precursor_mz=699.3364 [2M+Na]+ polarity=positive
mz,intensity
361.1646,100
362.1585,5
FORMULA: C19H22N4O2
PRECURSOR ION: C38H44N8NaO4+
FRAGMENTS: 361.1646 C19H22N4NaO2+
RDBE: 11
INSTRUMENT: Bruker timsTOF Pro 2
COLLISION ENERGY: 20 eV
CCS: 268.2
